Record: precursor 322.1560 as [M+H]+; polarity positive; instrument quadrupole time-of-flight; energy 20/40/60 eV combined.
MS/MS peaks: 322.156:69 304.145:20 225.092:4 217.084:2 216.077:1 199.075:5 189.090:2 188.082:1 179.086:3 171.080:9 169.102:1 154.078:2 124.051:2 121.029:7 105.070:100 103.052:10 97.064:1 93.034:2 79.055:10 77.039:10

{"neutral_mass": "321.1477", "fragments": "304.145 C19H18N3O+; 121.029 C7H5O2+; 105.070 C8H9+; 79.055 C6H7+; 77.039 C6H5+", "neutral_losses": "H2O (water) to 304.145", "formula": "C19H19N3O2", "groups": "amide; benzene ring; pyrazole", "smiles": "c1c(C)cccc1COc1cccc(C(=O)Nc2cc(C)n[nH]2)c1"}
